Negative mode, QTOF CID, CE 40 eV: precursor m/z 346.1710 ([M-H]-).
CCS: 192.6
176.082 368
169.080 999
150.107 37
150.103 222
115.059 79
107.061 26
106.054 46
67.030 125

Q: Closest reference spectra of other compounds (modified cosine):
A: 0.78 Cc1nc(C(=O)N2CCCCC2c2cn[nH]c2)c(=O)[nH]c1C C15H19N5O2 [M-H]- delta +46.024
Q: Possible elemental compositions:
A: C17H25N5OS (+0.8 ppm), C16H29NO5S (+4.7 ppm), C11H27F2N5O3S (-5.7 ppm), C9H24ClF2N9O (+6.4 ppm); 36 CHNOPSFCl formulas within 10 ppm
Q: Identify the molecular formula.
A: C17H25N5OS
Q: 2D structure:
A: s1cc(CNC(=O)N2CCCCC2c2cn[nH]c2)nc1C(C)(C)C
